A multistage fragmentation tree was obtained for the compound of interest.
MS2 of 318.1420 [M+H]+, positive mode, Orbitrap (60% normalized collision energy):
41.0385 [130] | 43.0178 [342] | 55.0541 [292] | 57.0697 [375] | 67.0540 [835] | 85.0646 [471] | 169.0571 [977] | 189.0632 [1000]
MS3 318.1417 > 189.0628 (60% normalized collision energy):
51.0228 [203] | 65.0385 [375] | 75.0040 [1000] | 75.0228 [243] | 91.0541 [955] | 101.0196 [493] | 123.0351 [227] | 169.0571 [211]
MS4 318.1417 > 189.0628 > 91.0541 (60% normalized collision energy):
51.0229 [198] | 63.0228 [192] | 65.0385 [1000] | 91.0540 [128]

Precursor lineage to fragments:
C14H19F3N3O2+ -(C6H11NO2)-> C8H8F3N2+
1. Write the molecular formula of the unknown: C14H18F3N3O2
2. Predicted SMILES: O=C(Cn1nc(C(F)(F)F)cc1C1CC1)NCC1CCCO1
